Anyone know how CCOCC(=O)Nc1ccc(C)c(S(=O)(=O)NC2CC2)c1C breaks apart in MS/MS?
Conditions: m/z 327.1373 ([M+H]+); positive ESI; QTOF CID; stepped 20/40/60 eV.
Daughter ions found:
big peaks: 160.0770. mid-size peaks: 117.0585 / 118.0661 / 132.0818 / 206.1183. small peaks: 91.0553 / 105.0708 / 120.0820 / 254.0857 / 327.1386.
